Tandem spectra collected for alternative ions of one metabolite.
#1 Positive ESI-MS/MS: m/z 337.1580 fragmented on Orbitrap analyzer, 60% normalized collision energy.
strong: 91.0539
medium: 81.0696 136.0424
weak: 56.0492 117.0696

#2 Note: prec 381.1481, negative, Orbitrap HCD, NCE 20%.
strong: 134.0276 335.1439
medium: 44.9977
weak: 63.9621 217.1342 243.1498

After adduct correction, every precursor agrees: 336.1507 from 337.1580 as [M+H]+, 336.1499 from 381.1481 as [M+HCOO]-.
formula: C17H24N2O3S
fragments: from the [M+HCOO]- precursor, 335.1439 C17H23N2O3S-, 134.0276 C4H8NO2S-
smiles: O=C(NC(c1ccccc1)C1CCCC1)N1CCS(=O)(=O)CC1
